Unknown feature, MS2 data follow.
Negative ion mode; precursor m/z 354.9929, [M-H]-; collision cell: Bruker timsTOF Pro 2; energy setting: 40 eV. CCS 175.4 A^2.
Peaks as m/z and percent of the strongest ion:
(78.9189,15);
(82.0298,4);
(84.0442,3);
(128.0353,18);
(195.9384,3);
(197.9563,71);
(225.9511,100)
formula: C13H13BrN2O5
smiles: C(CC(=O)NCC(=O)O)N1C(=O)COc2cc(Br)ccc21
name: 2-[3-(7-bromo-3-oxo-3,4-dihydro-2H-1,4-benzoxazin-4-yl)propanamido]acetic acid
